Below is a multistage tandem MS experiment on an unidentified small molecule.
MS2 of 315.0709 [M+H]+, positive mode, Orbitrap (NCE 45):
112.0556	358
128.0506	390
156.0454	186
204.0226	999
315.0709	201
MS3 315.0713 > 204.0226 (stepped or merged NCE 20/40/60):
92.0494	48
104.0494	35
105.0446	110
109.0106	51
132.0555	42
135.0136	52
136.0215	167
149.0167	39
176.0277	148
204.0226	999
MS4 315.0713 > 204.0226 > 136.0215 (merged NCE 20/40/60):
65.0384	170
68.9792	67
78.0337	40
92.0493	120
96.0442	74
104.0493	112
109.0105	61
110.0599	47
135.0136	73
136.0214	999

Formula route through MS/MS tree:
C15H12FN4OS+ -(C6H6FN)-> C9H6N3OS+
Based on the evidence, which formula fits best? C15H11FN4OS. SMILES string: c1ccncc1-c1csc(NC(=O)c2cc(C)c(F)cn2)n1.
